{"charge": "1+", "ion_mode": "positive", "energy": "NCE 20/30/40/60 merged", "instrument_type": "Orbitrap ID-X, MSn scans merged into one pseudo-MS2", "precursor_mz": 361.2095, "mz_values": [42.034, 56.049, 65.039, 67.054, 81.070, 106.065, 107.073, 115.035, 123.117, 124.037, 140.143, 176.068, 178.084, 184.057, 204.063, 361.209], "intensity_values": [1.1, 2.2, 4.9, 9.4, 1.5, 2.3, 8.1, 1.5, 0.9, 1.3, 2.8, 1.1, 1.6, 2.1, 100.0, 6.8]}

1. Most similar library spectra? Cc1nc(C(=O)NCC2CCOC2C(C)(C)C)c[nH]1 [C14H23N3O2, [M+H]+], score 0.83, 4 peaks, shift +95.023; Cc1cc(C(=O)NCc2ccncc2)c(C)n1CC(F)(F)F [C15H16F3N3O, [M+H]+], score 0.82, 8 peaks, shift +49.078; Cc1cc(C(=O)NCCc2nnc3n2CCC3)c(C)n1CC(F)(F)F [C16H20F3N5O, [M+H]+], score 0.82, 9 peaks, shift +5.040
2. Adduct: [M+H]+
3. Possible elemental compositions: C18H27F3N2O2 (-0.7 ppm), C16H32N4OS2 (+1.3 ppm), C19H31F2O2P (-2.1 ppm), C14H29N6O3P (-4.6 ppm); 18 CHNOPSFCl formulas within 5 ppm
4. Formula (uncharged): C18H27F3N2O2
5. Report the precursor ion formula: C18H28F3N2O2+
6. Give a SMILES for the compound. Cc1cc(C(=O)NC(CCO)C2CCCCC2)c(C)n1CC(F)(F)F
7. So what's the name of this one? N-(1-cyclohexyl-3-hydroxypropyl)-2,5-dimethyl-1-(2,2,2-trifluoroethyl)-1H-pyrrole-3-carboxamide
